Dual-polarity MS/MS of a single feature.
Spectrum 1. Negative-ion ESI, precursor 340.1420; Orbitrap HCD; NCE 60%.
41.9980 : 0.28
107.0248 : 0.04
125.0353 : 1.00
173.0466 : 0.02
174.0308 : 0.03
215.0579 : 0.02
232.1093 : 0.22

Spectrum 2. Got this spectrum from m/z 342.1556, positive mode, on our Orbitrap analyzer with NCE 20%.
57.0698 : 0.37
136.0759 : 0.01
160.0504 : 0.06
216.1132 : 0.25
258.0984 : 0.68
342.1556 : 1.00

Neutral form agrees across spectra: 341.1493 from 340.1420 as [M-H]-, 341.1483 from 342.1556 as [M+H]+.
1. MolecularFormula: C17H19N5O3
2. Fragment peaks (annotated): from the [M-H]- precursor, 232.1093 C12H14N3O2-; 174.0308 C8H4N3O2-; 107.0248 C5H3N2O-; 41.9980 CNO-
3. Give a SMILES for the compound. o1cccc1-c1cc(NC(=O)C(C)(C)C)n(-c2nc(=O)cc(C)[nH]2)n1
